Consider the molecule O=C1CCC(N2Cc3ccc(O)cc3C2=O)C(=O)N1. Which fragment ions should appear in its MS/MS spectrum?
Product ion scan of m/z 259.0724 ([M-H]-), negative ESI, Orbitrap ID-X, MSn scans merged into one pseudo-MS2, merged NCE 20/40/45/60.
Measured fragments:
214.0510 999
160.0402 843
146.0247 776
259.0723 590
216.0666 565
186.0559 257
118.0298 147
159.0324 112
